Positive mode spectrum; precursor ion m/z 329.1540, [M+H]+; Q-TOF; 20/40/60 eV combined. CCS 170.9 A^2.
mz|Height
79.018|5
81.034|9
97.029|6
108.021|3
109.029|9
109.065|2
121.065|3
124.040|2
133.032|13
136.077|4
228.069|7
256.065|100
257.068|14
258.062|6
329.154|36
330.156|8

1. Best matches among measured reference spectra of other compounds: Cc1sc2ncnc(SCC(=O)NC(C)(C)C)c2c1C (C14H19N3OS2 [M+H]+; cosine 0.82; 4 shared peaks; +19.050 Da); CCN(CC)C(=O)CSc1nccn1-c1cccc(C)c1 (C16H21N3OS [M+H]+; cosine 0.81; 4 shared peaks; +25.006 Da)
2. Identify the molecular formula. C15H24N2O4S
3. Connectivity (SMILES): CCN(CC)Cc1ccc(C(=O)NCC2CCS(=O)(=O)C2)o1
